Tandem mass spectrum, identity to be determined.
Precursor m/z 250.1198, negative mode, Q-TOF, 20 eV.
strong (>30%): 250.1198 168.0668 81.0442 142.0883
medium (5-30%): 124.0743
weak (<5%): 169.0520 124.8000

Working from [M-H]-: M = 250.1198 + 1.0073 = 251.1271 Da.
Accurate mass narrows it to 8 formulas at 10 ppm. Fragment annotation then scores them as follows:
C12H17N3O3 +0.3 ppm, 98%
C10H19F2N3S +1.2 ppm, 76%
C7H18ClN7O +3.7 ppm, 76%
C9H18FN3O4 -4.2 ppm, 57%
With C12H17N3O3, the peak at m/z 142.0883 becomes C7H12NO2-; with C10H19F2N3S it stays unassigned.
Fragment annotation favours C12H17N3O3, with a +0.3 ppm error and RDBE of 6.
Identify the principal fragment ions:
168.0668 C8H10NO3-, loss of C4H6N2
142.0883 C7H12NO2-, loss of C5H4N2O
81.0442 C4H5N2-, loss of C8H11NO3
Final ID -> Cc1[nH]ncc1C(=O)NC1CCC(C(=O)O)CC1 | C12H17N3O3
